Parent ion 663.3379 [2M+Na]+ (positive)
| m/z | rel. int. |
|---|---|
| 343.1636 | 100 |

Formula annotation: C17H24N2O4
Main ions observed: 343.1636 C17H24N2NaO4+
Instrument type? Bruker timsTOF Pro 2
Energy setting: 40 eV
Collision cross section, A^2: 258.8
